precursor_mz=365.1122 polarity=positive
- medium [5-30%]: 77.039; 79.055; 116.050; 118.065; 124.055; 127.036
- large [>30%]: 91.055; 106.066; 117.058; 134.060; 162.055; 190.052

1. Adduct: [M+H]+
2. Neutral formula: C18H15F3N2O3
3. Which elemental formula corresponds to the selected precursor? C18H16F3N2O3+
4. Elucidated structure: O=C1OCCN1c1cccc(C(=O)N(CC(F)F)c2ccc(F)cc2)c1
5. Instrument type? Bruker timsTOF Pro 2
6. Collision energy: 60 eV
